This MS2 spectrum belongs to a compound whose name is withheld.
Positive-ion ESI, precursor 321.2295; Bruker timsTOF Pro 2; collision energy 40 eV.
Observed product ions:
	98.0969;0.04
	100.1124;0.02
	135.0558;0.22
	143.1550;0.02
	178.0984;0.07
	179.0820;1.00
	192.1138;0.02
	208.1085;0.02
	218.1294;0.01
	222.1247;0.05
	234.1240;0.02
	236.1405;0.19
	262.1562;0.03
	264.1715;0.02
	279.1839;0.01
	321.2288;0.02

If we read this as [M+H]+, the neutral should be 321.2295 - 1.0073 = 320.2222 Da.
Exam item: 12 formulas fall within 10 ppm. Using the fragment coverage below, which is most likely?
C10H28N10S +1.0 ppm, 82%
C15H33N2O3P -2.0 ppm, 29%
C17H28N4O2 +3.1 ppm, 100%
C12H29ClN8 +5.8 ppm, 100%
C10H25FN10O +7.9 ppm, 82%
No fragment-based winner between C17H28N4O2 and C12H29ClN8; C17H28N4O2 is assigned (+3.1 ppm, RDBE 6).
Fragments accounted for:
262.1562 C14H20N3O2+, loss of C3H9N
236.1405 C12H18N3O2+, loss of C5H11N
222.1247 C11H16N3O2+, loss of C6H13N
179.0820 C9H11N2O2+, loss of C8H18N2
178.0984 C9H12N3O+, loss of C8H17NO
135.0558 C7H7N2O+, loss of C10H22N2O
98.0969 C6H12N+, loss of C11H17N3O2
Which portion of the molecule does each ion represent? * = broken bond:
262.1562 *CCCN(CC*)C(=O)c1n[nH]c2c1CC(C)OC2C
179.0820 *C(=O)c1n[nH]c2c1CC(C)OC2C
The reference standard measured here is rac-1-[(5R,7S)-5,7-dimethyl-1H,4H,5H,7H-pyrano[3,4-c]pyrazole-3-carbonyl]-4-(propan-2-yl)-1,4-diazepane, C17H28N4O2, CC1Cc2c(C(=O)N3CCCN(C(C)C)CC3)n[nH]c2C(C)O1.
